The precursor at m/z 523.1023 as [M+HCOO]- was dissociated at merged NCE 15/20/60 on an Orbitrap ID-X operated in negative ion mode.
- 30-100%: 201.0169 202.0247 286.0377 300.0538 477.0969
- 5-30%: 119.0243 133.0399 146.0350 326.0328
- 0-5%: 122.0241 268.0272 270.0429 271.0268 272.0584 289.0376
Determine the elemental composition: C24H19ClN4O5
Proposed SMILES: O=C(Cn1c(=O)n(Cc2ccc(Cl)cc2)c(=O)c2ncccc21)Nc1ccc2c(c1)OCCO2
